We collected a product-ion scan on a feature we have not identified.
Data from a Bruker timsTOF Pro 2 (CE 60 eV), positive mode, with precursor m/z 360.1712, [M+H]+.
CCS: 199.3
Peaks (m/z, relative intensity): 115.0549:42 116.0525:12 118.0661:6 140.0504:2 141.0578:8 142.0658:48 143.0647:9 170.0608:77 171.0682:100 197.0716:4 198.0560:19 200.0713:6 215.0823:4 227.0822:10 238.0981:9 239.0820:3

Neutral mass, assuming [M+H]+: 360.1712 - 1.0073 = 359.1639 Da.
66 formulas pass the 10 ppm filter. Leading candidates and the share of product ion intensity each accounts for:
C22H21N3O2 +1.5 ppm, 94%
C19H22FN3O3 -1.7 ppm, 94%
C17H22ClN7 +3.9 ppm, 89%
Tie-break: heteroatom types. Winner C22H21N3O2 (+1.5 ppm, RDBE 14); runner-up C19H22FN3O3 needs more element kinds.
Going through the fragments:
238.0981 C14H12N3O+, loss of C8H10O
227.0822 C13H11N2O2+, loss of C9H11N
198.0560 C12H8NO2+, loss of C10H14N2
171.0682 C11H9NO+, loss of C11H13N2O
170.0608 C11H8NO+, loss of C11H14N2O
142.0658 C10H8N+, loss of C12H14N2O2
115.0549 C9H7+, loss of C13H15N3O2
Explained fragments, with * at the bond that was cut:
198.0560 *C(=O)c1cccc(Oc2ccncc2)c1
171.0682 *c1cccc(Oc2ccncc2)c1
170.0608 *c1cccc(Oc2ccncc2)c1
142.0658 *C1CN(*)CC1c1ccccc1
With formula C22H21N3O2, the structure that explains the spectrum is c1(Oc2ccncc2)cccc(C(=O)N2CC(N)C(c3ccccc3)C2)c1.
